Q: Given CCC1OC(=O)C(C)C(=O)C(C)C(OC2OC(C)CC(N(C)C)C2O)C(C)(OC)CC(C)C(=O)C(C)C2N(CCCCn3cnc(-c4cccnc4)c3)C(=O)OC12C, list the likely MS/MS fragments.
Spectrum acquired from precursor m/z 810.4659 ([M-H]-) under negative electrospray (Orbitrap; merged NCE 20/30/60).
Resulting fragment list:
85.0290[77%] C4H5O2-, 144.0562[100%] C8H6N3-, 153.0918[59%], 155.1071[65%], 297.1694[42%], 453.2477[39%] C24H37O8-, 635.3441[84%] C35H47N4O7-, 810.4641[48%] C43H64N5O10-
